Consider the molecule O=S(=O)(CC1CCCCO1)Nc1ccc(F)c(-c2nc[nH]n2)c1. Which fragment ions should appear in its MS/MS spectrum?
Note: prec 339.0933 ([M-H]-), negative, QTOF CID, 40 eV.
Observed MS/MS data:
- faint [≤ 5 %]: 128.037; 129.034
- moderate [5–30 %]: 149.040; 240.012; 339.094
- intense [> 30 %]: 156.044; 176.050; 177.058
Collision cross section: 178.1
